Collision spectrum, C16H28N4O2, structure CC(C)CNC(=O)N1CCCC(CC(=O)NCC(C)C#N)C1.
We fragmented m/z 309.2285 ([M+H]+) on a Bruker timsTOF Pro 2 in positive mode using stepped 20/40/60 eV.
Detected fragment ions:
Strong: [126.092 [C7H12NO+], 210.161 [C11H20N3O+], 236.140 [C12H18N3O2+], 309.229 [C16H29N4O2+]]
Medium: [124.076 [C7H10NO+], 81.070 [C6H9+], 108.081 [C7H10N+], 109.065 [C7H9O+], 111.055 [C5H7N2O+], 83.049 [C5H7O+], 84.081 [C5H10N+], 152.071 [C8H10NO2+], 80.049 [C5H6N+], 79.054 [C6H7+]]
Weak: [96.081 [C6H10N+], 82.065 [C5H8N+]]
